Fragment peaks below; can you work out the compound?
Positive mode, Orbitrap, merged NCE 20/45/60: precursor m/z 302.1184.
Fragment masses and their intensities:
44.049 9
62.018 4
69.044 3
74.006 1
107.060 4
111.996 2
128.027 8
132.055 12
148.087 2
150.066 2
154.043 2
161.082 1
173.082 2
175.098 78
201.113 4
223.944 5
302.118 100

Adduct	[M+H]+
Formula	C13H15N7S
Rdbe	10
Groups	aniline nitrogen, piperazine, pyrimidine
Smiles	Cn1ccc2c(N3CCN(c4cnsn4)CC3)ncnc21
Name	1-{7-methyl-7H-pyrrolo[2,3-d]pyrimidin-4-yl}-4-(1,2,5-thiadiazol-3-yl)piperazine
